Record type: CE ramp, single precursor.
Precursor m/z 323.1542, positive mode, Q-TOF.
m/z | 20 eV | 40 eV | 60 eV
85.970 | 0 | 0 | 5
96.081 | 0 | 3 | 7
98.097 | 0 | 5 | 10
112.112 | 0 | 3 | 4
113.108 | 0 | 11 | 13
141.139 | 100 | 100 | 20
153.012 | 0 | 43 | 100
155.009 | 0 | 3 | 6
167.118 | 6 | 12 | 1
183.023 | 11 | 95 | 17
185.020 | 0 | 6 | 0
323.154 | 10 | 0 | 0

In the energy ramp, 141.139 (C8H17N2+) starts as the base peak and 153.012 (C6H5N2OS+) ends as it.
- Precursor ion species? [M+H]+
- Which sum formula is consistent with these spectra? C15H22N4O2S
- Give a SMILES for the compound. CN1C2CCC1CN(C(=O)Nc1nc3c(s1)COCC3)CC2
